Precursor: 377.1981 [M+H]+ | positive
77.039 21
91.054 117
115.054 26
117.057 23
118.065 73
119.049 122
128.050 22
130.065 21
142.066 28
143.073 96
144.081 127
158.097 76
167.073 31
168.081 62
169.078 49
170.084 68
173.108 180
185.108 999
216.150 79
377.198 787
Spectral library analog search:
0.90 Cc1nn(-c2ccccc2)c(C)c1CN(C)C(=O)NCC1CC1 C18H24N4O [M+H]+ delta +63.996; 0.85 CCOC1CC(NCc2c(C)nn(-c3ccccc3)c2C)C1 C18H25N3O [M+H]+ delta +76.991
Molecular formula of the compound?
C22H24N4O2
Top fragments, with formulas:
216.150 C13H18N3+; 185.108 C12H13N2+; 173.108 C11H13N2+; 170.084 C11H10N2+; 168.081 C12H10N+; 119.049 C8H7O+; 118.065 C8H8N+; 91.054 C7H7+
Compound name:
1-(2,3-dihydro-1-benzofuran-3-yl)-3-[(3,5-dimethyl-1-phenyl-1H-pyrazol-4-yl)methyl]-3-methylurea
Propose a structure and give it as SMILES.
Cc1nn(-c2ccccc2)c(C)c1CN(C)C(=O)NC1COc2ccccc21
Which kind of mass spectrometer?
Bruker timsTOF Pro 2
CE:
stepped 20/40/60 eV
Collision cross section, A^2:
196.1
